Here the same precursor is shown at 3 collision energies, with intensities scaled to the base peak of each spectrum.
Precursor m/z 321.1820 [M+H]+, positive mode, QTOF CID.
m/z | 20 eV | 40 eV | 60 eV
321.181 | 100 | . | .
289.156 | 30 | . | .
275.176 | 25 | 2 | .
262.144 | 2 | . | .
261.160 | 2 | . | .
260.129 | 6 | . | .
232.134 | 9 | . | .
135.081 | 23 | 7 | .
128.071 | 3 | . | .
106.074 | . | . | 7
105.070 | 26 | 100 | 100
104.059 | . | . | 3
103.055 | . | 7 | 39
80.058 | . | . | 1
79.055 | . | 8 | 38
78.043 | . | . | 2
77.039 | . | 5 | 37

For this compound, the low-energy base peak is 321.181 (C17H25N2O4+) and the high-energy base peak is 105.070 (C8H9+).
What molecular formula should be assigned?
C17H24N2O4
Deduced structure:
CNC(=O)C1CCC(C(=O)O)N(Cc2cccc(COC)c2)C1
